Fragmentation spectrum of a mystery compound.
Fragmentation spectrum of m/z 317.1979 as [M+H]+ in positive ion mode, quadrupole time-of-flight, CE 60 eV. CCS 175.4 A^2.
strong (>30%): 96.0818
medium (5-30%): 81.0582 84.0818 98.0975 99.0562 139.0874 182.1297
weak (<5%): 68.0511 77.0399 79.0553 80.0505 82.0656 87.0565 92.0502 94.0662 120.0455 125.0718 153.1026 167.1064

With [M+H]+ as the ion type, we get M = 317.1979 - 1.0073 = 316.1906.
18 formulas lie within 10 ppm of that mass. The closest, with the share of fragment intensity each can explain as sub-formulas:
C14H25FN4O3 -1.4 ppm, 100%
C17H24N4O2 +2.2 ppm, 100%
C15H29N2O3P -3.0 ppm, 99%
C10H21FN10O +7.1 ppm, 100%
C14H28N4O2S -8.5 ppm, 99%
Fragment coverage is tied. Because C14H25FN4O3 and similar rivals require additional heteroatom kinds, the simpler C17H24N4O2 is chosen (+2.2 ppm; RDBE 8).
Explained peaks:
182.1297 C9H16N3O+, loss of C8H9NO
139.0874 C7H11N2O+, loss of C10H14N2O
99.0562 C4H7N2O+, loss of C13H18N2O
98.0975 C6H12N+, loss of C11H13N3O2
96.0818 C6H10N+, loss of C11H15N3O2
94.0662 C6H8N+, loss of C11H17N3O2
84.0818 C5H10N+, loss of C12H15N3O2; tetrahydropyridinium (piperidine type)
81.0582 C5H7N+, loss of C12H18N3O2
80.0505 C5H6N+, loss of C12H19N3O2
Confirmed: O=C(CCN1CCCC(N2CCNC2=O)C1)Nc1ccccc1 (C17H24N4O2).
